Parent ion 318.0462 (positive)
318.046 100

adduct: [M+H]+
neutral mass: 317.0390
candidate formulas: C15H12ClN3OS (-0.1 ppm), C8H11F3N3O5P (+0.3 ppm), C12H15NO5S2 (-0.8 ppm), C8H11F4N5S2 (-0.9 ppm); 32 CHNOPSFCl formulas within 5 ppm
formula: C15H12ClN3OS
groups: methoxy, benzene ring, aryl chloride
smiles: COc1ccccc1-c1n[nH]c(=S)n1-c1ccc(Cl)cc1
name: 4-(4-chlorophenyl)-5-(2-methoxyphenyl)-4H-1,2,4-triazole-3-thiol
instrument: Orbitrap ID-X
collision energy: 20% (normalized)
